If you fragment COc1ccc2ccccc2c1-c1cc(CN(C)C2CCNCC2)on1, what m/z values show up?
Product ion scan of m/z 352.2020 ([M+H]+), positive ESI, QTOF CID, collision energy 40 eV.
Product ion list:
major [> 30 %]: 72.081 [C4H10N+], 84.081 [C5H10N+], 183.069 [C12H9NO+], 238.087 [C15H12NO2+], 269.130 [C16H17N2O2+]
moderate [5–30 %]: 82.065 [C5H8N+], 114.092, 144.081, 198.092 [C13H12NO+], 210.056 [C13H8NO2+], 210.093 [C14H12NO+], 211.062 [C13H9NO2+], 223.063 [C14H9NO2+], 226.087 [C14H12NO2+], 253.098 [C15H13N2O2+], 254.106 [C15H14N2O2+]
